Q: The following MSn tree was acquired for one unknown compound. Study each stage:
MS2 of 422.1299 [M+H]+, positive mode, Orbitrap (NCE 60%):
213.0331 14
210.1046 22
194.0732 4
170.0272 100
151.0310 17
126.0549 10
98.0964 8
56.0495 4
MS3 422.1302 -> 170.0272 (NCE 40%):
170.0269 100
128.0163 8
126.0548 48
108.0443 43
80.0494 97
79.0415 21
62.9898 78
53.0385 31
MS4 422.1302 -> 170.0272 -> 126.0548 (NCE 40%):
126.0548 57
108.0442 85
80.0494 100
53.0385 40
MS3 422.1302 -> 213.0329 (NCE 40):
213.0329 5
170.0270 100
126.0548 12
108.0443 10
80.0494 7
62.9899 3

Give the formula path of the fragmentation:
C20H25ClN3O3S+ -(C13H17ClN2O)-> C7H8NO2S+ -(CS)-> C6H8NO2+
C20H25ClN3O3S+ -(C12H16ClN)-> C8H9N2O3S+
{"formula": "C20H24ClN3O3S", "smiles": "CC1(c2ccc(Cl)cc2)CCN(C(=O)NCc2ncccc2S(C)(=O)=O)CC1", "name": "4-(4-chlorophenyl)-N-[(3-methanesulfonylpyridin-2-yl)methyl]-4-methylpiperidine-1-carboxamide"}
